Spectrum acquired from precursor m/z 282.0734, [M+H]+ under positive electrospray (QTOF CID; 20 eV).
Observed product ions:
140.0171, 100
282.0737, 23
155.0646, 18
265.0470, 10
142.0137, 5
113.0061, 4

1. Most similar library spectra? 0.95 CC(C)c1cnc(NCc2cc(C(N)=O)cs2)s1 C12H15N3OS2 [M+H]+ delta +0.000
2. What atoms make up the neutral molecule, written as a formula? C12H15N3OS2
3. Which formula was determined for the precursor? C12H16N3OS2+
4. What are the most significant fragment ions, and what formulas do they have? 265.0470 C12H13N2OS2+, 155.0646 C7H11N2S+, 140.0171 C6H6NOS+, 113.0061 C5H5OS+
5. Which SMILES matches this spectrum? CCCc1cnc(NCc2cc(C(N)=O)cs2)s1
